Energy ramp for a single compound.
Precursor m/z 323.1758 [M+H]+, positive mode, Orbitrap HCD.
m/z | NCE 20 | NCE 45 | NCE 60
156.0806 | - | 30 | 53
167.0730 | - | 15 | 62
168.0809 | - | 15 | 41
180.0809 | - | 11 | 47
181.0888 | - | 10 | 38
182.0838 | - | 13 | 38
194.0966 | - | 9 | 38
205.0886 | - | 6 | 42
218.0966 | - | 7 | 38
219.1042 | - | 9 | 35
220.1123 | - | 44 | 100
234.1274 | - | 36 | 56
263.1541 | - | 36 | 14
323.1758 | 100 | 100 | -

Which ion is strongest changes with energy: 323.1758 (C20H23N2O2+) at the low end, 220.1123 (C16H14N+) at the high end.
{"formula": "C20H22N2O2", "smiles": "C(C)=C1CN2CCC34C(=Nc5ccccc53)C2CC1C4C(=O)OC", "name": "Strictamine"}
